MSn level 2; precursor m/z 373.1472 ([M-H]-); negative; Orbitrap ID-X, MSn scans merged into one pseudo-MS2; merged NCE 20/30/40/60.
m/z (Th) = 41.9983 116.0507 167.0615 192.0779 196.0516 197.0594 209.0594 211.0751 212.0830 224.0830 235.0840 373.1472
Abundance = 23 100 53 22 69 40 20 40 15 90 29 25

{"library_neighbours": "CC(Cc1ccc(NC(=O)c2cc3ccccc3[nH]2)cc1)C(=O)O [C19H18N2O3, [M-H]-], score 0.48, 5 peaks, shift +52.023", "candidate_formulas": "C22H19FN4O (+0.5 ppm), C9H18F4N10O2 (-1.5 ppm), C11H28Cl2N8S (+2.7 ppm), C14H18N10O3 (-5.0 ppm); 53 CHNOPSFCl formulas within 5 ppm", "formula": "C22H19FN4O", "fragments": "224.0830 C13H10N3O-; 196.0516 C11H6N3O-; 116.0507 C8H6N-", "smiles": "N#Cc1ccc(C2CC2C(=O)NC(c2ccccc2F)c2nccn2C)cc1"}
